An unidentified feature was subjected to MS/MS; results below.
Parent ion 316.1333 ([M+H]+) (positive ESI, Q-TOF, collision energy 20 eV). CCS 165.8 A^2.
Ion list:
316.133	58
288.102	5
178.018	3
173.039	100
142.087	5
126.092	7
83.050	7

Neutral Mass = 315.1253
Precursor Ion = C13H22N3O4S+
Fragments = 173.039 C6H9N2O2S+; 126.092 C7H12NO+; 83.050 C5H7O+
Formula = C13H21N3O4S
Rdbe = 5
Groups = sulfonamide, morpholine, pyrazole
Smiles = O=S(=O)(c1c(C)nn(C)c1C)N1CCOCC12CCOC2
